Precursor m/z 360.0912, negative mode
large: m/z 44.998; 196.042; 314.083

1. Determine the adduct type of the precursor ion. [M+HCOO]-
2. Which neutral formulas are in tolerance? C17H17NO3S (+0.3 ppm), C10H11F6N5 (+3.6 ppm), C10H20ClFN3O3P (+4.8 ppm), C8H18ClN5O6 (-5.0 ppm); 25 CHNOPSFCl formulas within 5 ppm
3. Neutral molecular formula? C17H17NO3S
4. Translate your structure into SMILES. CC(O)(CNC(=O)Cc1ccsc1)c1cc2ccccc2o1
5. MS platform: Orbitrap ID-X
6. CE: 15% (normalized)
